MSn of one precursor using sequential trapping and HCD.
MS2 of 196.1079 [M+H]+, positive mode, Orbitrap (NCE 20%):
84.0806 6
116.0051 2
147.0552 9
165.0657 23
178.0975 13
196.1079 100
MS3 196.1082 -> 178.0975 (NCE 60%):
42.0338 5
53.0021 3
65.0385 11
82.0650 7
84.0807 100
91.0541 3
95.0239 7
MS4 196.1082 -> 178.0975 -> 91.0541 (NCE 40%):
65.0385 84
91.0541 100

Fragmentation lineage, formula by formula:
C9H14N3O2+ -(H2O)-> C9H12N3O+
Question: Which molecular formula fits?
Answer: C9H13N3O2
Question: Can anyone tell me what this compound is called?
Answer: 5-(1-methylpyrrolidin-2-yl)-1H-pyrazole-3-carboxylic acid
Question: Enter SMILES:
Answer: [nH]1nc(C(=O)O)cc1C1CCCN1C
